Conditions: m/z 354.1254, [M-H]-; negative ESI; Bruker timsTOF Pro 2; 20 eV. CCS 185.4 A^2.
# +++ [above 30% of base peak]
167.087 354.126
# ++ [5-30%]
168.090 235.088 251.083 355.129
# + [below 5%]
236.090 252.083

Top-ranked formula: C22H17N3O2
Composition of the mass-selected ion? C22H16N3O2-
What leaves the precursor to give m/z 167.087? C9H5N3O2
Predicted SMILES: O=C(Nc1nonc1-c1ccccc1)C(c1ccccc1)c1ccccc1
Chemical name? 2,2-diphenyl-N-(4-phenyl-1,2,5-oxadiazol-3-yl)acetamide
